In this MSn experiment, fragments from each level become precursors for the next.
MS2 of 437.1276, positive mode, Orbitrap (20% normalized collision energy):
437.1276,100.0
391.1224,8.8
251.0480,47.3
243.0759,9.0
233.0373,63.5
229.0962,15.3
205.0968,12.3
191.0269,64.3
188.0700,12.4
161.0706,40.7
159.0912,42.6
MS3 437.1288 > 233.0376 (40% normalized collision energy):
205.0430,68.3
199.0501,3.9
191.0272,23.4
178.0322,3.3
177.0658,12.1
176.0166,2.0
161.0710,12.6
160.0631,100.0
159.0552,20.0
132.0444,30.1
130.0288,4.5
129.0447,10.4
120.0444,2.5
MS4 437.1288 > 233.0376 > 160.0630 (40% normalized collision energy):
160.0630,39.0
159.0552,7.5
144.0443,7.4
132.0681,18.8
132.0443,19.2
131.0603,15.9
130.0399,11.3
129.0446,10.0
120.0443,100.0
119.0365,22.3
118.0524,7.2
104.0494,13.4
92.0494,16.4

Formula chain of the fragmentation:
C22H21N4O4S+ -(C11H12N2O2)-> C11H9N2O2S+
{"adduct": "[M+H]+", "formula": "C22H20N4O4S", "smiles": "O=C(CCSc1nc(=O)c2ccccc2[nH]1)NC(Cc1c[nH]c2ccccc12)C(=O)O"}
